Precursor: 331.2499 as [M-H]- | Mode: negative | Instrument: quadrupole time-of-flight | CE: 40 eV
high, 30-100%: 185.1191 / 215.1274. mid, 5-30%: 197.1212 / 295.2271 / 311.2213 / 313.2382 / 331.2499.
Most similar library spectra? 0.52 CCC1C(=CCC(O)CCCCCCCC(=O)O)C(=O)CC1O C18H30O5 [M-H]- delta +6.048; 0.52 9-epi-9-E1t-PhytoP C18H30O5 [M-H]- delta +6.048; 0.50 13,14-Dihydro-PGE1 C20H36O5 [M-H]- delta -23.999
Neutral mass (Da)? 332.2576
Elemental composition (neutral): C19H32N4O
What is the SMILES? CC(Cc1cnn(C)c1)NC(=O)N1CCCC2(CCCCC2)CC1
